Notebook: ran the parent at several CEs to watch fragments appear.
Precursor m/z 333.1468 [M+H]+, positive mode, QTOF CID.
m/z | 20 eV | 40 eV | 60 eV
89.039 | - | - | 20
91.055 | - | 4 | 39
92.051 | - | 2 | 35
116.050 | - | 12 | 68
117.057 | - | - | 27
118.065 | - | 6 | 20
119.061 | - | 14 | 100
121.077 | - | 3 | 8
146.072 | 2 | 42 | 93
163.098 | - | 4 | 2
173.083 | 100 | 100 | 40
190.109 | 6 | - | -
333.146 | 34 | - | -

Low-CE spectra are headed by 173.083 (C9H9N4+); high-CE spectra are headed by 119.061 (C7H7N2+).
{"fragments": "173.083 C9H9N4+, 119.061 C7H7N2+, 118.065 C8H8N+, 117.057 C8H7N+, 116.050 C8H6N+, 92.051 C6H6N+, 91.055 C7H7+, 89.039 C7H5+", "formula": "C18H16N6O", "smiles": "Cc1ccc(CNC(=O)Cc2ccc(C#N)cc2)c(-n2cncn2)n1"}
